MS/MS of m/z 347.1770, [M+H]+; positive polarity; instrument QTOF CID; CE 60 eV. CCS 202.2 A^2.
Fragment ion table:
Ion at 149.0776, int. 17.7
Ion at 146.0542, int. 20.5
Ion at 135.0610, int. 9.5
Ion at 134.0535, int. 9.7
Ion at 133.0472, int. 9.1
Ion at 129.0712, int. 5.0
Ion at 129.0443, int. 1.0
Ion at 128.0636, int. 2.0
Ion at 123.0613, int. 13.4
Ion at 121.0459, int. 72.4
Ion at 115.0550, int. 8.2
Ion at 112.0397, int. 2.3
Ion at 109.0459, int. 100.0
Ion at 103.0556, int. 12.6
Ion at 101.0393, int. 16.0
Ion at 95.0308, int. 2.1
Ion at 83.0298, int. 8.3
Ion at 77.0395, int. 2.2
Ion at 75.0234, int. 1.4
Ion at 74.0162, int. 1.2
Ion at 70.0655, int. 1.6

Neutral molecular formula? C19H23FN2O3. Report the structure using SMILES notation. C1C(=O)N(C2CC2)CC1C(=O)NC1(c2ccc(F)cc2)CCOCC1.
